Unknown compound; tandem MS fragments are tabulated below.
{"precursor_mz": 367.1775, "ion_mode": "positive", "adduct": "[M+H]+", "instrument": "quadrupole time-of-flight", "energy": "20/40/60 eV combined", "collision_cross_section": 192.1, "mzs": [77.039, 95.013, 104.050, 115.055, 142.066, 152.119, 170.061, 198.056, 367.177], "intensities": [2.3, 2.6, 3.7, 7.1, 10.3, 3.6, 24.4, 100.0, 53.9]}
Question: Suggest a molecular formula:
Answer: C20H22N4O3
Question: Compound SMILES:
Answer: C1CC(N2CCNC2=O)CCN1C(=O)c1ccc(Oc2ccccc2)nc1
